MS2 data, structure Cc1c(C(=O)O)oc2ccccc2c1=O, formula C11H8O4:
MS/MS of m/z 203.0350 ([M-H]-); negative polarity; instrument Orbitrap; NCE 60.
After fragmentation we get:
+++ > 30 %:
159.044; 101.039
++ 5–30 %:
158.037
